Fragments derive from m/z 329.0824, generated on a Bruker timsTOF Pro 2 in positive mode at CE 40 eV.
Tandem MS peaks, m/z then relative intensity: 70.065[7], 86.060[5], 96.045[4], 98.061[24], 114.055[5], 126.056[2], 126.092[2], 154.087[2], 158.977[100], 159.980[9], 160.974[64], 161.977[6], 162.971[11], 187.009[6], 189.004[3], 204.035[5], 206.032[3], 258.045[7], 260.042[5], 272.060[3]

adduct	[M+H]+
neutral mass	328.0745
precursor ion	C15H19Cl2N2O2+
formula	C15H18Cl2N2O2
rdbe	7
smiles	CC(CNC(=O)C1CCC(=O)NC1)c1c(Cl)cccc1Cl
